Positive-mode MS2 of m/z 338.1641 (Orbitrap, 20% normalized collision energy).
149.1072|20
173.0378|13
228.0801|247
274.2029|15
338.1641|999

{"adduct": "[M+H]+", "neutral_mass": "337.1572", "formula": "C15H23N5O2S", "smiles": "CCn1cc(S(=O)(=O)N2CCCC(c3ccn(C)n3)C2)nc1C"}
